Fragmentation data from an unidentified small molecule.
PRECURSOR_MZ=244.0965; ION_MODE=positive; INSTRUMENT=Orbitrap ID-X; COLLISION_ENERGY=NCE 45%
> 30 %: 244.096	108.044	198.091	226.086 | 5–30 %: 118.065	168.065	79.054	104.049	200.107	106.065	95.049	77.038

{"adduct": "[M+H]+", "formula": "C14H13NO3", "smiles": "O=c1cc(C)c(C(=O)O)c(C)n1-c1ccccc1"}
